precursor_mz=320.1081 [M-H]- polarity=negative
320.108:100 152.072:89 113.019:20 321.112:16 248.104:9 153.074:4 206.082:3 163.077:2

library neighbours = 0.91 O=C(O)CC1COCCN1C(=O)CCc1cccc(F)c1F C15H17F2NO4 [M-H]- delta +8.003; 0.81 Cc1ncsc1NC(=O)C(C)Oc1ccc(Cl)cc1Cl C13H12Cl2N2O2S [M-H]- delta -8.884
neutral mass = 321.1147
formula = C15H19N3O3S
fragments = 152.072 C8H10NO2-; 113.019 C4H5N2S-
rdbe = 8
smiles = Cc1cnc(NC(=O)C(C)N2C(=O)C3CCCCC3C2=O)s1
instrument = Bruker timsTOF Pro 2
collision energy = 20/40/60 eV combined
ccs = 174.0
